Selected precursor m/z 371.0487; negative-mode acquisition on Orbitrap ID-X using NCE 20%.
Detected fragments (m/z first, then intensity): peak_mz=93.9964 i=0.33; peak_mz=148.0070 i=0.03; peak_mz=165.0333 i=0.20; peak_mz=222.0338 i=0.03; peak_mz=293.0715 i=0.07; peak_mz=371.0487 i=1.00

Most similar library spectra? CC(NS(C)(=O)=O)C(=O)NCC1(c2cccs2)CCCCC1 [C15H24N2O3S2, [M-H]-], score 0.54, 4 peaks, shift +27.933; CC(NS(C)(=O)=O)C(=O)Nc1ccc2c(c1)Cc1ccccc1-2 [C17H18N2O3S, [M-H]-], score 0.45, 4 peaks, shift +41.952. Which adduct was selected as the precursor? [M-H]-. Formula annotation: C13H16N4O5S2. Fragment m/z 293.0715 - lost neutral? CH2O2S. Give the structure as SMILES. CS(=O)(=O)NC(=O)CCNC(=O)CCc1nc(-c2ccsc2)no1.
